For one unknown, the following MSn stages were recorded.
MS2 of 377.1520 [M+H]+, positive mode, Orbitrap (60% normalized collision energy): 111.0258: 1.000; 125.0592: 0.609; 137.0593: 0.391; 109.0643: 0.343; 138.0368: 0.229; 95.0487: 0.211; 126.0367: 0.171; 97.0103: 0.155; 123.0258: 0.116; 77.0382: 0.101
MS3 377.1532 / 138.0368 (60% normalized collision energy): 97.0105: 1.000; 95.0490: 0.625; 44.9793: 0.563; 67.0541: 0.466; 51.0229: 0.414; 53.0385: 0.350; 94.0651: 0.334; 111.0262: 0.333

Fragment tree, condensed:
C19H25N2O4S+, minus C12H17NO4 gives C7H8NS+
Question: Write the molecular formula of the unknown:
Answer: C19H24N2O4S
Question: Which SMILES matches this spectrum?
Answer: COc1cccc(OCC(=O)NCC(c2cccs2)N2CCOCC2)c1
